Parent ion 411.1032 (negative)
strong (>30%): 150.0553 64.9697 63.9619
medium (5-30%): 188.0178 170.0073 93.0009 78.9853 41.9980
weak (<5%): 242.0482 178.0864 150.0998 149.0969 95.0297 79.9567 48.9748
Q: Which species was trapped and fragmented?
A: [M+HCOO]-
Q: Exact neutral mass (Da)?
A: 366.1050
Q: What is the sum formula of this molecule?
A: C17H19FN2O4S
Q: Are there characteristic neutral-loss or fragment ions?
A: 41.9980 = cyanate
Q: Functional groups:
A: amide; methoxy; sulfonamide; benzene ring; aryl fluoride
Q: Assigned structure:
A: C(CNC(=O)c1cccc(OC)c1)S(=O)(=O)NCc1ccc(F)cc1
Q: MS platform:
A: Orbitrap ID-X
Q: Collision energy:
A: 60% (normalized)
